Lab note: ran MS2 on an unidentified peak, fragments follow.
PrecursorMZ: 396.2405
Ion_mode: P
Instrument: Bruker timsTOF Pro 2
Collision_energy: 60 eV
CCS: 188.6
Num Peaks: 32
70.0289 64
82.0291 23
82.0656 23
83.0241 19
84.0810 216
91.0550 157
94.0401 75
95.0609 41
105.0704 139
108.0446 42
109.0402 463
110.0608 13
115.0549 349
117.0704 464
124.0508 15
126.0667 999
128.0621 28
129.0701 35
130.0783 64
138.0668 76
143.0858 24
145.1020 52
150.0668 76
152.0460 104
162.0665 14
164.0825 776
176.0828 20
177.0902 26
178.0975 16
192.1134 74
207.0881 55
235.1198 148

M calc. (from [M+H]+): 396.2405 - 1.0073 = 395.2332 Da
10 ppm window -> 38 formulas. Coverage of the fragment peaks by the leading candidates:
C19H30FN5O3 -0.1 ppm, 100%
C20H34N3O3P -1.4 ppm, 99%
C22H29N5O2 +2.8 ppm, 100%
C19H33N5O2S -5.8 ppm, 100%
Coverage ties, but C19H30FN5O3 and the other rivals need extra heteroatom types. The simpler C22H29N5O2 is right (+2.8 ppm; RDBE 11).
Breaking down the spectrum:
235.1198 C11H15N4O2+, loss of C11H15N
164.0825 C8H10N3O+, loss of C14H20N2O
126.0667 C5H8N3O+, loss of C17H22N2O
117.0704 C9H9+, loss of C13H21N5O2
115.0549 C9H7+, loss of C13H23N5O2
109.0402 C5H5N2O+, loss of C17H25N3O
105.0704 C8H9+, loss of C14H21N5O2
91.0550 C7H7+, loss of C15H23N5O2
84.0810 C5H10N+, loss of C17H20N4O2; tetrahydropyridinium (piperidine type)
Everything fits COc1ccnc(NC2CCN(C(=O)NCC3(c4ccccc4C)CC3)CC2)n1, a C22H29N5O2 molecule.
